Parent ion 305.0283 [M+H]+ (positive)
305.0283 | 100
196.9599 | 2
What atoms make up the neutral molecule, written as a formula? C14H13BrN2O. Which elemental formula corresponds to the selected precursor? C14H14BrN2O+. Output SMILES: Cc1ccc(C(=O)NCc2cccnc2)cc1Br. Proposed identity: 3-bromo-4-methyl-N-(3-pyridinylmethyl)benzamide. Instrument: Orbitrap ID-X. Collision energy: NCE 20.
